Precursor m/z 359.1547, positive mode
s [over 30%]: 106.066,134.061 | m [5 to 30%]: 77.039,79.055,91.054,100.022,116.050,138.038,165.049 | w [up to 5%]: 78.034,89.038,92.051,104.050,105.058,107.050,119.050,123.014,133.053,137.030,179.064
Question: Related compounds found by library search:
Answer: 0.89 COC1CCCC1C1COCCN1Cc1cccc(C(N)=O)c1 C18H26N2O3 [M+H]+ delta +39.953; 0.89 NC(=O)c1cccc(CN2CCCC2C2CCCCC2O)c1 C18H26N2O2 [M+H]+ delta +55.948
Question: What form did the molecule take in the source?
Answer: [M+H]+
Question: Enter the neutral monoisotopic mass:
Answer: 358.1463
Question: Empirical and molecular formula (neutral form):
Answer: C18H22N4O2S
Question: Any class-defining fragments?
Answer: 91.054 = benzyl/tropylium; 77.039 = phenyl
Question: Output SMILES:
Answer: C1(NC(C)=O)(c2nc(C)cs2)CCN(Cc2cccc(C(N)=O)c2)C1
Question: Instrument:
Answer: Bruker timsTOF Pro 2
Question: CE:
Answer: 60 eV
Question: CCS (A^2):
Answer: 187.7
